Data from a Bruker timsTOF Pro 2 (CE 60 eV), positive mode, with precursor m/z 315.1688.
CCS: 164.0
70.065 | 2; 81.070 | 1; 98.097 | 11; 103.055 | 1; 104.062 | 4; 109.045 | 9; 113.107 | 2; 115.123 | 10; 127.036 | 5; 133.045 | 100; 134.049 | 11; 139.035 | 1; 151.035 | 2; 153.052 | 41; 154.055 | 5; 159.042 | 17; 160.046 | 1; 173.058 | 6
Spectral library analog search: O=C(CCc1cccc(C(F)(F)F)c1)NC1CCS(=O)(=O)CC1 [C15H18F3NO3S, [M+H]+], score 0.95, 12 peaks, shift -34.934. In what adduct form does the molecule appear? [M+H]+. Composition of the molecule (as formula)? C16H21F3N2O. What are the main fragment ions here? 173.058 C9H8F3+, 159.042 C8H6F3+, 153.052 C9H7F2+, 133.045 C9H6F+, 127.036 C7H5F2+, 115.123 C6H15N2+, 109.045 C7H6F+, 98.097 C6H12N+. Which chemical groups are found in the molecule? amide, secondary amine, benzene ring, piperazine, trifluoromethyl. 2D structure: CC1CN(C(=O)CCc2ccc(C(F)(F)F)cc2)CC(C)N1. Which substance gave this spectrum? 1-(3,5-dimethylpiperazin-1-yl)-3-[4-(trifluoromethyl)phenyl]propan-1-one.
